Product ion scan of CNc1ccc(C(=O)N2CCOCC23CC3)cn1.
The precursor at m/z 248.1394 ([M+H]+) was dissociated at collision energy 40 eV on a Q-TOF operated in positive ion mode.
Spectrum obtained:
**High (>30%)** 137.071	135.056	108.068	107.060	162.067	80.050	164.082	163.087
